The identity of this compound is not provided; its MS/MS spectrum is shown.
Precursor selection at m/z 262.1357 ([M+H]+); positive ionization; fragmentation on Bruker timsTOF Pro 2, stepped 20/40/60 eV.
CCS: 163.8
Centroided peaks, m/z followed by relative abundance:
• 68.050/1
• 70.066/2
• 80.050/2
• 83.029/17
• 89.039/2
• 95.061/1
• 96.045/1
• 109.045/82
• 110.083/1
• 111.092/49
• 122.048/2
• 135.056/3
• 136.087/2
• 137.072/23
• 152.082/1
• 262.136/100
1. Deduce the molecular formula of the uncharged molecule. C14H16FN3O
2. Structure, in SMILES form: Cc1nn(C)c(C)c1C(=O)NCc1ccccc1F
